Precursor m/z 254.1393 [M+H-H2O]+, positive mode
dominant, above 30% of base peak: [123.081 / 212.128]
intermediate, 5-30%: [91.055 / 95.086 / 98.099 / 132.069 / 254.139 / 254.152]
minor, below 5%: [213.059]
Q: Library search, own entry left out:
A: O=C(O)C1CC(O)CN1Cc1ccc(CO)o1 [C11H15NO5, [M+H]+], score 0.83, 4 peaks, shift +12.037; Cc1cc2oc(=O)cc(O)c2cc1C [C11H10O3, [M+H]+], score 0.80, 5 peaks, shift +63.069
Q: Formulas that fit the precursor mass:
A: C13H21NO5 (+2.3 ppm), C8H22ClN5O3 (+5.4 ppm), C14H22FNOS (+7.3 ppm); 13 CHNOPSFCl formulas within 10 ppm
Q: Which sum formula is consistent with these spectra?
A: C13H21NO5
Q: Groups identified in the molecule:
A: carboxylic acid, amide
Q: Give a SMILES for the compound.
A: O=C(O)CC1(NC(=O)C2COCCO2)CCCCC1
Q: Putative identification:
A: 2-[1-(1,4-dioxane-2-amido)cyclohexyl]acetic acid
Q: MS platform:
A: Bruker timsTOF Pro 2
Q: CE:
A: 20 eV
Q: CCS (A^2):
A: 154.8
